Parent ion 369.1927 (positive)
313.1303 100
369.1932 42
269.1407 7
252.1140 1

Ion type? [M+H]+
Mass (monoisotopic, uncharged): 368.1848
Predicted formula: C20H24N4O3
Report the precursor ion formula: C20H25N4O3+
Neutral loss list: C4H8 (butene) to 313.1303; C5H8O2 (a Boc group, as isobutene + CO2) to 269.1407
Please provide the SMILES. CC(C)(C)OC(=O)NC1CCN(c2ncnc3c2oc2ccccc23)CC1
Instrument: Bruker timsTOF Pro 2
CE: 20 eV
CCS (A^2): 196.8
